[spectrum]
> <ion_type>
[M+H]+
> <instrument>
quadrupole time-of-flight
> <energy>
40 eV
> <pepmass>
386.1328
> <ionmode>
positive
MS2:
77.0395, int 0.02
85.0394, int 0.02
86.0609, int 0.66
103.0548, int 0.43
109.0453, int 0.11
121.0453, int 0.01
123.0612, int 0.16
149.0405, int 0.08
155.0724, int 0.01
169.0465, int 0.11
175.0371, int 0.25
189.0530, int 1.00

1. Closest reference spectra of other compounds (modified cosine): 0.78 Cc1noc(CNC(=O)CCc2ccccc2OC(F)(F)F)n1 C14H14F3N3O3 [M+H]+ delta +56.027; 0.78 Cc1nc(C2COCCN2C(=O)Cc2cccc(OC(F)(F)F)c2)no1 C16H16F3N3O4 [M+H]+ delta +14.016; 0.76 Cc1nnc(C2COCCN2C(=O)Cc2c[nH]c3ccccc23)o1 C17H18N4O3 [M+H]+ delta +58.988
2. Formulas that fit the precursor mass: C17H18F3N3O4 (+1.5 ppm), C13H20FN9S2 (-3.1 ppm), C14H18F2N7O2P (+7.2 ppm), C15H26F2NO4PS (-8.6 ppm); 118 CHNOPSFCl formulas within 10 ppm
3. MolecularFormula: C17H18F3N3O4
4. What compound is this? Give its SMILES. Cc1noc(C2COCCN2C(=O)CCc2ccccc2OC(F)(F)F)n1
5. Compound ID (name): 1-[3-(3-methyl-1,2,4-oxadiazol-5-yl)morpholin-4-yl]-3-[2-(trifluoromethoxy)phenyl]propan-1-one
